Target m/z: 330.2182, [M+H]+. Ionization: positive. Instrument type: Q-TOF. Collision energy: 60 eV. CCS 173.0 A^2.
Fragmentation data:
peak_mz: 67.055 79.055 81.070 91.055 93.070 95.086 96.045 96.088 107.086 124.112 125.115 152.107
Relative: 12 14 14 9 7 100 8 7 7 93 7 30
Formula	C19H27N3O2
Smiles	O=C(N1CCC(Oc2ccccn2)CC1)C12CCCCC1CNC2
